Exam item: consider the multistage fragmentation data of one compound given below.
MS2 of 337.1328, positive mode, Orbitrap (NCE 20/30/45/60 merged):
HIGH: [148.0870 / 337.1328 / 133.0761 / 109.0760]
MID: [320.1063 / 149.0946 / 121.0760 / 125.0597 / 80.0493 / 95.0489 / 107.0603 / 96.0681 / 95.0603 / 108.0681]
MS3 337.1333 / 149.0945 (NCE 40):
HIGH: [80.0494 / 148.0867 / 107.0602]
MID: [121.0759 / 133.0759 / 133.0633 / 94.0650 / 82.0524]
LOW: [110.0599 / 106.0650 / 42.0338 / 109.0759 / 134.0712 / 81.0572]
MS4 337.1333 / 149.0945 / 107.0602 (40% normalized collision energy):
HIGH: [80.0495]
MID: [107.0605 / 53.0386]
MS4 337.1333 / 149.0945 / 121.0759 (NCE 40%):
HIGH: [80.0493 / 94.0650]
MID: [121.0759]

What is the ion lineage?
C15H21N4O3S+, minus C7H10NO3S gives C8H11N3+, minus C2H4N gives C6H7N2+
C15H21N4O3S+, minus C7H10NO3S gives C8H11N3+, minus CH2N gives C7H9N2+
adduct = [M+H]+
formula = C15H20N4O3S
smiles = NC1CN(S(=O)(=O)c2cccc(OC)c2)CC1c1cn(C)cn1
